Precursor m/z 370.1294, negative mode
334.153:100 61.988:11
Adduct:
[M+Cl]-
Anyone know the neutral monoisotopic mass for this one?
335.1607
Formulas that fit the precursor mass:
C8H18F5N9 (-1.6 ppm), C15H21N5O4 (+1.9 ppm), C16H17N9 (-2.1 ppm), C14H26ClN3O4 (-3.5 ppm), C11H25F3N3O3P (+4.3 ppm); 16 CHNOPSFCl formulas within 5 ppm
Which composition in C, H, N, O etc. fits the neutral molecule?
C16H17N9
Write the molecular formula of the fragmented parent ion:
C16H17ClN9-
Candidate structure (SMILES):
Cn1cnc2c(N3CCN(c4ncnc5cc[nH]c45)CC3)ncnc21
Which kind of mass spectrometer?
Orbitrap ID-X
Collision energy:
20% (normalized)
